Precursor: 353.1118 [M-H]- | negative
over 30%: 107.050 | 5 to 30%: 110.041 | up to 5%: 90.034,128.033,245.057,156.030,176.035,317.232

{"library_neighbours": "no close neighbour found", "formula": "C17H17F3N2O3", "fragments": "107.050 C7H7O-; 90.034 C6H4N-", "smiles": "Cc1cccc(OCCNC(=O)Cn2cc(C(F)(F)F)ccc2=O)c1", "instrument": "Bruker timsTOF Pro 2", "collision_energy": "stepped 20/40/60 eV", "ccs": "192.7"}
